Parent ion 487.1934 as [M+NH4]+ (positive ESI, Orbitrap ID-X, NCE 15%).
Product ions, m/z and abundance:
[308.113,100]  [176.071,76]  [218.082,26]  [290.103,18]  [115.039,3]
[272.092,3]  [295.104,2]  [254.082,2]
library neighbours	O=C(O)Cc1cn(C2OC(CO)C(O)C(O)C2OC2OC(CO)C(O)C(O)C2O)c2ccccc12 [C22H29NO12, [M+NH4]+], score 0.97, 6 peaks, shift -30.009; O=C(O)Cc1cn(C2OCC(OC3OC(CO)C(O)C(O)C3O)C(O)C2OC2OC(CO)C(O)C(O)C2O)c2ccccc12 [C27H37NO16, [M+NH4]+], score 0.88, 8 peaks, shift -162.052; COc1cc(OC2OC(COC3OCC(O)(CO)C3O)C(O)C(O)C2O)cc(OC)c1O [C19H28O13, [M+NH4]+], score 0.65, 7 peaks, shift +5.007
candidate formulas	C23H30ClFNO4P (+2.3 ppm), C21H27NO11 (+2.5 ppm), C15H35Cl2FN5O2PS (-3.1 ppm), C14H30ClF2N5O6S (+4.8 ppm); 140 CHNOPSFCl formulas within 5 ppm
formula	C21H27NO11
smiles	OCC1OC(OC2C(O)C(O)COC2n2cc(CC(=O)O)c3ccccc32)C(O)C(O)C1O
